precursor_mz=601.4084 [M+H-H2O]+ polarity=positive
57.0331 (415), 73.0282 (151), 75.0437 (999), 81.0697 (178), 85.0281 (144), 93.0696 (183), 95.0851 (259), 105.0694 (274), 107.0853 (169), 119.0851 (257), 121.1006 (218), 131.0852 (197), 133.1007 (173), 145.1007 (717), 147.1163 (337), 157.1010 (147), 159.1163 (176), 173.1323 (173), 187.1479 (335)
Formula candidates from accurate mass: C23H56FN10O6P (+1.8 ppm), C23H59N10O5PS (-1.8 ppm), C36H58O8 (-2.4 ppm), C34H61Cl2FN2O2 (+3.7 ppm); 101 CHNOPSFCl formulas within 5 ppm. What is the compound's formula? C36H58O8. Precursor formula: C36H57O7+. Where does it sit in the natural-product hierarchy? Terpenoids / Triterpenoids. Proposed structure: C1(C)(C)CCC23COC4(C=CC5C6(C)CCC(OC7OC(C)C(O)C(O)C7O)C(C)(CO)C6CCC5(C)C4(C)CC2O)C3C1. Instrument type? Orbitrap ID-X. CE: NCE 60%.
